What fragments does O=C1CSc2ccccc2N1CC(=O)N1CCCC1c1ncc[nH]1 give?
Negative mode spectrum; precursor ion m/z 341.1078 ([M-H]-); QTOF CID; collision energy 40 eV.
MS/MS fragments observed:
**large [30-100%]** 107.0618, 119.0608, 134.0069, 136.0222, 136.0878, 164.0174, 203.0285, 221.0390
Collision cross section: 177.9
